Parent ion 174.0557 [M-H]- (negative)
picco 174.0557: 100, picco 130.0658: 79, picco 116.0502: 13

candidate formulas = C10H9NO2 (-2.0 ppm), C5H10ClN5 (+2.9 ppm)
formula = C10H9NO2
smiles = O=C(O)Cn1ccc2ccccc21
instrument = Orbitrap ID-X
collision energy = NCE 15%
